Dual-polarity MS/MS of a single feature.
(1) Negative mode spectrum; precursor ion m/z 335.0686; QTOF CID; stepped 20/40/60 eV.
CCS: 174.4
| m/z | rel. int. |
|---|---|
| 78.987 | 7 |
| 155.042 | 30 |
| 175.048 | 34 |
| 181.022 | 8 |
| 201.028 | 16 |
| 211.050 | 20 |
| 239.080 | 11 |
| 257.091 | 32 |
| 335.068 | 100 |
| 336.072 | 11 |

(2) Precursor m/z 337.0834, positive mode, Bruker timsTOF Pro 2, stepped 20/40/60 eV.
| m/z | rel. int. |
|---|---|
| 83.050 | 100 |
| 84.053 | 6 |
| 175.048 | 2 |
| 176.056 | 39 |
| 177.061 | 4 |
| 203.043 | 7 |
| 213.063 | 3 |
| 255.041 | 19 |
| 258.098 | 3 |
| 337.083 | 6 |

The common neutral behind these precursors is 336.0759 from 335.0686 as [M-H]-, 336.0761 from 337.0834 as [M+H]+.
{"formula": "C13H15F3N2O3S", "fragments": "from the [M+H]+ precursor, 258.098 C12H13F3N2O+, 255.041 C8H10F3N2O2S+, 203.043 C8H6F3N2O+, 83.050 C5H7O+", "smiles": "CS(=O)(=O)Nc1ccc(C(F)(F)F)cc1NC(=O)C1CCC1"}
